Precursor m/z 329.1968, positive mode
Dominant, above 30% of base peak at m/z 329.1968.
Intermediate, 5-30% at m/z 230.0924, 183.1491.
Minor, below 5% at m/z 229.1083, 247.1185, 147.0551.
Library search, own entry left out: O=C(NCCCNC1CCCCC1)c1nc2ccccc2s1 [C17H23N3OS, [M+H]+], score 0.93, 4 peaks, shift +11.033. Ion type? [M+H]+. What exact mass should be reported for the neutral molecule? 328.1899. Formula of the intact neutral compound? C18H24N4O2. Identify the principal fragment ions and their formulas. 230.0924 C12H12N3O2+; 229.1083 C12H13N4O+; 183.1491 C10H19N2O+. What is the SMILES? O=C(NCCCNC1CCCCC1)c1nc(=O)c2ccccc2[nH]1. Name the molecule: N-[3-(cyclohexylamino)propyl]-4-oxo-3,4-dihydroquinazoline-2-carboxamide. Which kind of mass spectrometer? Orbitrap ID-X. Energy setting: NCE 20.
